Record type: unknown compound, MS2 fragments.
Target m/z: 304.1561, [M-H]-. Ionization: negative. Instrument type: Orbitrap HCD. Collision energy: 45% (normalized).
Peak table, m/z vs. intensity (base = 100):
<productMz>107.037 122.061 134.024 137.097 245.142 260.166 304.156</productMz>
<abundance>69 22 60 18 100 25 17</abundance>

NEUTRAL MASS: 305.1627
PRECURSOR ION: C17H22NO4-
FRAGMENTS: 260.166 C16H22NO2-; 245.142 C15H19NO2-; 134.024 C7H4NO2-; 122.061 C7H8NO-; 107.037 C6H5NO-
NEUTRAL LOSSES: CO2 (carbon dioxide) to 260.166
FORMULA: C17H23NO4
RDBE: 7
GROUPS: carboxylic acid; amide; methoxy; benzene ring
SMILES: COc1ccc(NC(=O)C2CCC(C)(C(=O)O)C2(C)C)cc1
